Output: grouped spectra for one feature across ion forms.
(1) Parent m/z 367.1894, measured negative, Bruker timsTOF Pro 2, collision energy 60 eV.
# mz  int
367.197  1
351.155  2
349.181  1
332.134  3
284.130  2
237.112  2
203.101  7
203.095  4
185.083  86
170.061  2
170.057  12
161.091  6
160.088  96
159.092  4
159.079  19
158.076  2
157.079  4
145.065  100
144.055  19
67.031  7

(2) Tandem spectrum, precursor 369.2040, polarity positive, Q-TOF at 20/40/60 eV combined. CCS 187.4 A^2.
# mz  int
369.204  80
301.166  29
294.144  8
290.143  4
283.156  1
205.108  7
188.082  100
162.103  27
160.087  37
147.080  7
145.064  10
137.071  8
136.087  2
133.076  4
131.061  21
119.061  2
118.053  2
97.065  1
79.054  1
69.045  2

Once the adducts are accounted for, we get 368.1967 from 367.1894 as [M-H]-, 368.1967 from 369.2040 as [M+H]+.
Formula: C19H24N6O2
Fragments: from the [M-H]- precursor, 203.095 C10H11N4O-; 185.083 C10H9N4-; 160.088 C9H10N3-; 67.031 C3H3N2-
Smiles: OC1CC(Cn2ccnc2)CC1NC(=O)c1ccc2[nH]c(N(C)C)nc2c1
